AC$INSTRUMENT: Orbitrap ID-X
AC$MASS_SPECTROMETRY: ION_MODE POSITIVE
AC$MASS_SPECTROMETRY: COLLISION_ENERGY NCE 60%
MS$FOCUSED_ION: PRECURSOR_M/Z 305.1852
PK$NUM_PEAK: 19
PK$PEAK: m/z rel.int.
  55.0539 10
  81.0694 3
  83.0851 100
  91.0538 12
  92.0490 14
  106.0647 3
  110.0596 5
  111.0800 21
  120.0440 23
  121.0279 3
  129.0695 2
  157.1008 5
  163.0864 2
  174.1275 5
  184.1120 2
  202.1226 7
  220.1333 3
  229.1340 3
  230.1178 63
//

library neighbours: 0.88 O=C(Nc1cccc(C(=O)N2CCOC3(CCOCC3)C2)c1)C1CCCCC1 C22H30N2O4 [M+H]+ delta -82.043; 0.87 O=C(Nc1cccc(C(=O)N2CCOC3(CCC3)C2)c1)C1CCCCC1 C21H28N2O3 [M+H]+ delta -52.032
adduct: [M+H]+
candidate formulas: C11H25N6O2P (+0.9 ppm), C17H24N2O3 (-2.5 ppm), C10H21FN8O2 (+2.5 ppm), C17H27ClF2 (+3.2 ppm); 8 CHNOPSFCl formulas within 5 ppm
formula: C17H24N2O3
groups: amide, methoxy, benzene ring
smiles: COCCNC(=O)c1cccc(NC(=O)C2CCCCC2)c1
